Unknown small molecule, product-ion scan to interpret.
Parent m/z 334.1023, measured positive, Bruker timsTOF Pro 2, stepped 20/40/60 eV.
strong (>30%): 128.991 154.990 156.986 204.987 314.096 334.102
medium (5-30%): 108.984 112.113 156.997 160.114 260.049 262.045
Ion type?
[M+H]+
Deduce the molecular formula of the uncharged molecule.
C15H18ClF2NO3
Identify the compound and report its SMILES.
CCC1CN(C(=O)c2cc(Cl)ccc2OC(F)F)CCCO1
